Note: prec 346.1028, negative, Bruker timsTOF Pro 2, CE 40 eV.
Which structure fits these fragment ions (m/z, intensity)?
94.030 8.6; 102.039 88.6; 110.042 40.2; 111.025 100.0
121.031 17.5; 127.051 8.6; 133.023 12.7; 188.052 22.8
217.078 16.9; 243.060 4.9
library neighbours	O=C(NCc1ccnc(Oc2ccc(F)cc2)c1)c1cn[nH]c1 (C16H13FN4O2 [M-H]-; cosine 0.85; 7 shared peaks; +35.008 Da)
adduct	[M-H]-
neutral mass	347.1104
formula	C17H18FN3O2S
groups	urea; thioether; benzene ring; pyridine; aryl fluoride
smiles	O=C(NCc1cccnc1Oc1cccc(F)c1)N1CCSCC1
name	N-{[2-(3-fluorophenoxy)pyridin-3-yl]methyl}thiomorpholine-4-carboxamide
